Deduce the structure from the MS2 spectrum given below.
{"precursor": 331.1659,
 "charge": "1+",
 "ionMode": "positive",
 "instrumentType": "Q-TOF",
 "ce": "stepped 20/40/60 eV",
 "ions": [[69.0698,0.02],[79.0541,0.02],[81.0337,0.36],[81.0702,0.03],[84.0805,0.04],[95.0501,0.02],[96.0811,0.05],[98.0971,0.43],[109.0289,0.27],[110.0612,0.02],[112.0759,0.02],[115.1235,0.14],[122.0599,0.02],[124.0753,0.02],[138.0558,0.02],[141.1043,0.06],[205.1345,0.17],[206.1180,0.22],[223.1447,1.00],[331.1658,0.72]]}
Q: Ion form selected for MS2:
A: [M+H]+
Q: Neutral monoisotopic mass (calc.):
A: 330.1580
Q: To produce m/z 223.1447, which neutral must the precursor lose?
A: C6H4O2
Q: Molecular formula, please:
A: C18H22N2O4
Q: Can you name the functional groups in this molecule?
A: amide, piperidine, furan
Q: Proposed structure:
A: c1cocc1CC(=O)NCC1CCCN(C(=O)Cc2ccoc2)C1
Q: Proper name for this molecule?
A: 2-(furan-3-yl)-N-{[(3S)-1-[2-(furan-3-yl)acetyl]piperidin-3-yl]methyl}acetamide
